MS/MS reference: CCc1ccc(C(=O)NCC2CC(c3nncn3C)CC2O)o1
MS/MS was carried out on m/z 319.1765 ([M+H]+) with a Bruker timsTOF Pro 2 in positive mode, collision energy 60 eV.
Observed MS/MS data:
strong (>30%): 123.045
medium (5-30%): 77.040 79.056 84.057 108.022 146.072 147.079 148.087 162.103
weak (<5%): 94.066 110.072 120.056 134.072 160.088
